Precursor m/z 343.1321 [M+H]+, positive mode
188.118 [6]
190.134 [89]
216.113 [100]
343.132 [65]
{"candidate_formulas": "C18H19ClN4O (+0.2 ppm), C13H24F2N2O2S2 (+0.3 ppm), C14H28FO2PS2 (-1.2 ppm), C13H24FO7P (+1.3 ppm); 38 CHNOPSFCl formulas within 5 ppm", "formula": "C18H19ClN4O", "precursor_ion": "C18H20ClN4O+", "fragments": "216.113 C12H14N3O+, 190.134 C11H16N3+, 188.118 C11H14N3+", "smiles": "O=C(Nc1ccccc1Cl)N1CCC2CN(c3ccccn3)CC21", "instrument": "Orbitrap ID-X", "collision_energy": "NCE 20"}
